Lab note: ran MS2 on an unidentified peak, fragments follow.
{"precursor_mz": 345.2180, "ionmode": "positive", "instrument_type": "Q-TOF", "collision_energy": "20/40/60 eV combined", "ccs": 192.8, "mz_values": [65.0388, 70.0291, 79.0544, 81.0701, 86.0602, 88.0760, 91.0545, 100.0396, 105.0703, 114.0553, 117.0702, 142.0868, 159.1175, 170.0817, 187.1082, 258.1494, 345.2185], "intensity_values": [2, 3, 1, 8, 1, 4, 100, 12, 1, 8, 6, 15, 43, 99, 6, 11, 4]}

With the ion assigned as [M+H]+, the free molecule has mass 345.2180 - 1.0073 = 344.2107.
Candidates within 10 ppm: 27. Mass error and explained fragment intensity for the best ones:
C17H29FN2O4 -1.2 ppm, 81%
C20H28N2O3 +2.1 ppm, 100%
C18H30F2N2S +2.8 ppm, 83%
C18H30F2N2S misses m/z 142.0868; C20H28N2O3 gets it as C7H12NO2+.
Consensus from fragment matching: C20H28N2O3 (+2.1 ppm error, RDBE 8).
Which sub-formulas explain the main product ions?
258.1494 C16H20NO2+, loss of morpholine (C4H9NO)
170.0817 C8H12NO3+, loss of C12H17N
159.1175 C12H15+, loss of C8H14N2O3
142.0868 C7H12NO2+, loss of C13H17NO
117.0702 C9H9+, loss of C11H20N2O3
114.0553 C5H8NO2+, loss of C15H21NO
100.0396 C4H6NO2+, loss of C16H23NO
91.0545 C7H7+, loss of C13H22N2O3; benzyl/tropylium
81.0701 C6H9+, loss of C14H20N2O3
Annotation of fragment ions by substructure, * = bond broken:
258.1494 *C(=O)CCC(=O)NC(c1ccccc1)C1CCCC1
170.0817 *C(=O)CCC(=O)N1CCOCC1
159.1175 *C(c1ccccc1)C1CCCC1
142.0868 *CCC(=O)N1CCOCC1
Annotated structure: N-[cyclopentyl(phenyl)methyl]-4-(morpholin-4-yl)-4-oxobutanamide (C20H28N2O3), O=C(CCC(=O)N1CCOCC1)NC(c1ccccc1)C1CCCC1
